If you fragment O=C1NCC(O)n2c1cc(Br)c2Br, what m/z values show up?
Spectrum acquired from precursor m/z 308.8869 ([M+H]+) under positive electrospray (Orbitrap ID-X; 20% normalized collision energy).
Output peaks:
81.0330 37
85.0279 5
101.0027 5
170.9550 29
188.9655 28
249.8499 18
290.8758 7
308.8868 100
